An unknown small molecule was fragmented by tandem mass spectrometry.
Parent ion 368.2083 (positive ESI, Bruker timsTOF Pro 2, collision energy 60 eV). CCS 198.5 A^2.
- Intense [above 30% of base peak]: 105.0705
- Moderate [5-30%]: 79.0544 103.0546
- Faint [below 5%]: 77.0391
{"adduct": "[M+H]+", "formula": "C20H25N5O2", "groups": "lactam; urea; benzene ring; pyrazole", "smiles": "Cc1ccc(CN2CCC(NC(=O)NC3CCc4[nH]ncc4C3)C2=O)cc1"}
